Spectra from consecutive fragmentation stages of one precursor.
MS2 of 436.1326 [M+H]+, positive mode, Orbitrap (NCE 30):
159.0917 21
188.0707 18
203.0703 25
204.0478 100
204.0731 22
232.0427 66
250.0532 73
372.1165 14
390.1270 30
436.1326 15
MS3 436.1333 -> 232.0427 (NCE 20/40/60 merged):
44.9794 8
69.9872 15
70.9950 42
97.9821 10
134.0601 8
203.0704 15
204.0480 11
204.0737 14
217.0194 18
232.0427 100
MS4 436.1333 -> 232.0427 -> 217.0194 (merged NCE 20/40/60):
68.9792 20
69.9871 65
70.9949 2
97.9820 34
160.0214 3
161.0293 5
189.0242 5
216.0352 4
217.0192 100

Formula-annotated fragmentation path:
C23H22N3O4S+ -(C11H12N2O2)-> C12H10NO2S+ -(CH3)-> C11H7NO2S+
Formula	C23H21N3O4S
Smiles	COc1ccccc1-c1nc(CC(=O)NC(Cc2c[nH]c3ccccc23)C(=O)O)cs1
